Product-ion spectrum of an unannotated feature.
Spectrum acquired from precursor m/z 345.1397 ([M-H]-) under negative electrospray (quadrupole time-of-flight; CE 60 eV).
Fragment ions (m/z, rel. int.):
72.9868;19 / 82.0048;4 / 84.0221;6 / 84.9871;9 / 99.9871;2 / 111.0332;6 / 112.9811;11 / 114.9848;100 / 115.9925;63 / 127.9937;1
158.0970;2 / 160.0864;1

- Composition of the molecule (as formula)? C17H22N4O2S
- Proposed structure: Cc1ccc(C2(CNC(=O)CSc3n[nH]c(=O)[nH]3)CCC2)cc1C
- Exam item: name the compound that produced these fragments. N-{[1-(3,4-dimethylphenyl)cyclobutyl]methyl}-2-[(5-oxo-4,5-dihydro-1H-1,2,4-triazol-3-yl)sulfanyl]acetamide
